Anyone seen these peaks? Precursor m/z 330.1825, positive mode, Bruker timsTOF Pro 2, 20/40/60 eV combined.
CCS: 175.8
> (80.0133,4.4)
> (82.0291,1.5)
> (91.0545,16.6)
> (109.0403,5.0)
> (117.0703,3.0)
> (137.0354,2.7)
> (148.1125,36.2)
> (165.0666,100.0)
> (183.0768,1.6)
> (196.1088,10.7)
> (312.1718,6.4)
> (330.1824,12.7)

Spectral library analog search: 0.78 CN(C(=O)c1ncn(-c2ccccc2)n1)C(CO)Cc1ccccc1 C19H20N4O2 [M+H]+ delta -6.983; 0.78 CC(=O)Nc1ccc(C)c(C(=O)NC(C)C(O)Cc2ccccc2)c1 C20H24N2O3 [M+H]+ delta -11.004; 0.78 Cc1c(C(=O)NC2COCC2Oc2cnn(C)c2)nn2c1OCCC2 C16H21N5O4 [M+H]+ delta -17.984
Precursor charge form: [M+H]+
Which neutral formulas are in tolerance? C11H29ClN5O2P (+1.5 ppm), C12H25F2N3O5 (-3.0 ppm), C9H25FN7O3P (+3.6 ppm), C18H23N3O3 (+3.9 ppm), C15H24F5NO (-7.8 ppm); 34 CHNOPSFCl formulas within 10 ppm
So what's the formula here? C18H23N3O3
Q: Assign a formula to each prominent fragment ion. 312.1718 C18H22N3O2+; 196.1088 C9H14N3O2+; 165.0666 C8H9N2O2+; 148.1125 C10H14N+; 117.0703 C9H9+; 109.0403 C5H5N2O+; 91.0545 C7H7+; 80.0133 C4H2NO+
Motif-indicating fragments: 91.0545 = benzyl/tropylium
Annotation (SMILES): O1CCCn2nc(C(=O)N(C)C(CO)Cc3ccccc3)c(C)c21
